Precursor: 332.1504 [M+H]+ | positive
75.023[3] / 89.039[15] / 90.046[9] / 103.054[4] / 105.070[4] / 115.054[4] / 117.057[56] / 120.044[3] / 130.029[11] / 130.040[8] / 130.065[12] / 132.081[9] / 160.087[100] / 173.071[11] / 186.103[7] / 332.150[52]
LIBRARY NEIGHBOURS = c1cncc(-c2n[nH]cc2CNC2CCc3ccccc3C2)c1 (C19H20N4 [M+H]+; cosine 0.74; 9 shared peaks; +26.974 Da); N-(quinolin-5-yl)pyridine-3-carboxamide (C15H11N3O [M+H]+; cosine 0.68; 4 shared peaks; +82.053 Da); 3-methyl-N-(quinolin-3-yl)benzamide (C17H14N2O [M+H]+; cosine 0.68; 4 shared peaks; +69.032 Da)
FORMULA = C19H17N5O
SMILES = Cc1cc(-c2ccncc2)nn1CCNC(=O)c1cccc(C#N)c1
INSTRUMENT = Orbitrap ID-X, MSn scans merged into one pseudo-MS2
COLLISION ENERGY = stepped or merged NCE 20/40/45/60
